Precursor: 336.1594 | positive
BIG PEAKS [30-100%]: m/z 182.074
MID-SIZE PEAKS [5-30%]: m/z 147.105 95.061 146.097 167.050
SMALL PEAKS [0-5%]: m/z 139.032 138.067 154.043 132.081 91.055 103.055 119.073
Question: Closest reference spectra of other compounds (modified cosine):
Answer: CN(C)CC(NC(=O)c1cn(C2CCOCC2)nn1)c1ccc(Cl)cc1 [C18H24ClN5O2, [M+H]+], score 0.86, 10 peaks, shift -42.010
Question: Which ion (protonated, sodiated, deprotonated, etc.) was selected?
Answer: [M+H]+
Question: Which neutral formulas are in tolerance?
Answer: C16H22ClN5O (+2.5 ppm), C13H26ClN5OS (-7.6 ppm), C11H24F3N3O3S (+9.2 ppm); 43 CHNOPSFCl formulas within 10 ppm
Question: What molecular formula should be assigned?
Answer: C16H22ClN5O
Question: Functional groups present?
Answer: tertiary amine; urea; benzene ring; pyrazole; aryl chloride
Question: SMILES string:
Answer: O=C(NCc1ccnn1C)NC(CN(C)C)c1ccc(Cl)cc1
Question: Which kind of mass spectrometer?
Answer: Bruker timsTOF Pro 2
Question: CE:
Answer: 40 eV
Question: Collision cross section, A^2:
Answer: 179.4
